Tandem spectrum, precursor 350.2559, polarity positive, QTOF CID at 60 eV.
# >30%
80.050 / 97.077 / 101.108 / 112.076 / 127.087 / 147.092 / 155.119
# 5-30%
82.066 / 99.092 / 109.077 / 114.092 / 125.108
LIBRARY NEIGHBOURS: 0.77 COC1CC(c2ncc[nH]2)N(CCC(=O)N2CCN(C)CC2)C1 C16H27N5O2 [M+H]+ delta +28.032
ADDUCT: [M+H]+
NEUTRAL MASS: 349.2478
FORMULA: C18H31N5O2
SMILES: COC1CC(c2nc(C)c(C)[nH]2)N(CCC(=O)N2CCN(C)CC2)C1
